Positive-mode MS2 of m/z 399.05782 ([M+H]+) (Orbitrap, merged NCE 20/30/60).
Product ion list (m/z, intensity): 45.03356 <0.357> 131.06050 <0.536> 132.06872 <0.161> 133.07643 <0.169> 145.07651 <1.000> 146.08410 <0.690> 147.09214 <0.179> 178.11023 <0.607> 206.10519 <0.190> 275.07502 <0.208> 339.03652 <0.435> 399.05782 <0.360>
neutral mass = 398.0503
fragments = 178.11023 C10H14N2O+; 146.08410 C9H10N2+; 145.07651 C9H9N2+
formula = C17H16ClFN2O4S
smiles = COCC(=O)N1CCc2c(NS(=O)(=O)c3cc(F)ccc3Cl)cccc21
